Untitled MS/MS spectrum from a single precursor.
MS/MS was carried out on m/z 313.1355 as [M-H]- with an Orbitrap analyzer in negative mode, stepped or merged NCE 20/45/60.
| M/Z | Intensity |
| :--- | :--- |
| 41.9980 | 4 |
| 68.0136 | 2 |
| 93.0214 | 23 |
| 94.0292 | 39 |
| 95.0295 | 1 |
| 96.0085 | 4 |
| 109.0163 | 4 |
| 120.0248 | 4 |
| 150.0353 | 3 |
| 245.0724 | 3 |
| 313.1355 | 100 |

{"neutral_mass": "314.1431", "precursor_ion": "C18H18FN2O2-", "fragments": "94.0292 C5H4NO-; 93.0214 C5H3NO-; 41.9980 CNO-", "diagnostic_ions": "41.9980 = cyanate", "formula": "C18H19FN2O2", "rdbe": "10", "groups": "amide, benzene ring, pyridine, aryl fluoride", "smiles": "c1(CNC(=O)c2ccnc(OC3CCCC3)c2)ccc(F)cc1"}
